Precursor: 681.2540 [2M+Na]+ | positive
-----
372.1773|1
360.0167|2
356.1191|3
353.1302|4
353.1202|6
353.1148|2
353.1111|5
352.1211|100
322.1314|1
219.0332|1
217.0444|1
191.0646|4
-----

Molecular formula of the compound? C16H19N5OS
Assign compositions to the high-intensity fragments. 352.1211 C16H19N5NaOS+
Deduced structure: O=C(Nc1cnc(C2CC2)nc1)NC1(c2nccs2)CCCC1
Name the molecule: 1-(2-cyclopropylpyrimidin-5-yl)-3-[1-(1,3-thiazol-2-yl)cyclopentyl]urea
MS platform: Bruker timsTOF Pro 2
Collision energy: stepped 20/40/60 eV
Collision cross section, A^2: 255.3
